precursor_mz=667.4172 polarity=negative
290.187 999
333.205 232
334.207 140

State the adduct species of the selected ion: [2M-H]-. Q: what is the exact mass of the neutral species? 334.2117. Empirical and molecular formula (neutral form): C16H26N6O2. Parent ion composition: C32H51N12O4-. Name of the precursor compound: 4-(2-cyclohexylacetamido)-N-(1H-1,2,3,4-tetrazol-5-yl)cyclohexane-1-carboxamide. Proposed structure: C1CCCCC1CC(=O)NC1CCC(C(=O)Nc2nnn[nH]2)CC1. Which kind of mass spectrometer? Bruker timsTOF Pro 2. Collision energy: 60 eV. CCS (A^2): 266.0.
